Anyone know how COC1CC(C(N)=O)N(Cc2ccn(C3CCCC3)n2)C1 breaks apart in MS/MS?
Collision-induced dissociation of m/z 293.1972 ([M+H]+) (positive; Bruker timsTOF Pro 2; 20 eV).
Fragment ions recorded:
# Ion m/z;INTENSITY
81.045;8
149.108;100
216.150;3
248.176;82
293.198;51
